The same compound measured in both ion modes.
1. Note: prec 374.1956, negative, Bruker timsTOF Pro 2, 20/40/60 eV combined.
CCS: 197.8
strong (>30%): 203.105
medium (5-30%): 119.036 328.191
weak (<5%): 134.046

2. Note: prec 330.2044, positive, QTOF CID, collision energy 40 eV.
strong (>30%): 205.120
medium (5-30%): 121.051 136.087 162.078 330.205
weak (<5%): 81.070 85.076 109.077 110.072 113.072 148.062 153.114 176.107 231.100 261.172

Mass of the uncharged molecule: 329.1974 from 374.1956 as [M+HCOO]-; 329.1971 from 330.2044 as [M+H]+.
Give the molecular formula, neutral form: C16H23N7O. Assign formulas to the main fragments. from the [M+H]+ precursor, 205.120 C9H13N6+; 162.078 C7H8N5+; 136.087 C7H10N3+; 121.051 C5H5N4+; 85.076 C4H9N2+. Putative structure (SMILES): C1CCCC(NC(=O)N2CCN(c3ccc4nncn4n3)CC2)C1.
